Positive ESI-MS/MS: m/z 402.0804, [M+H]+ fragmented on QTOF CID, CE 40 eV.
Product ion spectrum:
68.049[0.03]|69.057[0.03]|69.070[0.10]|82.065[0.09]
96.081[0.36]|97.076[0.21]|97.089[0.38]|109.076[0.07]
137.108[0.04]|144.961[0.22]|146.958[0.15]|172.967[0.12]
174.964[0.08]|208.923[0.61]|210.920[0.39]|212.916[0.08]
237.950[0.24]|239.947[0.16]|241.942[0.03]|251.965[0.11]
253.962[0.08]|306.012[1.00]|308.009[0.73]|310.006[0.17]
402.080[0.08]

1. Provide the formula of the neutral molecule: C17H21Cl2N3O2S
2. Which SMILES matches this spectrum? Cc1cc(C)n(CC2CCN(S(=O)(=O)c3cc(Cl)ccc3Cl)CC2)n1
